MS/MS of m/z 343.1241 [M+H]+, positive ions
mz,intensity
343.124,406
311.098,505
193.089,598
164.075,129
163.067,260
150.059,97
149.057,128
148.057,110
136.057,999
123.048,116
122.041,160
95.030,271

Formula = C14H19FN4O3S
Fragments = 311.098 C13H16FN4O2S+; 150.059 C5H12NO2S+; 123.048 C4H11O2S+; 95.030 C6H4F+
Neutral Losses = CH4O (methanol) to 311.098
Rdbe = 7
Smiles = CCC(CS(=O)(=O)Nc1nnn(-c2ccc(F)cc2)c1C)OC
Instrument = Bruker timsTOF Pro 2
Collision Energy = stepped 20/40/60 eV
Ccs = 177.0
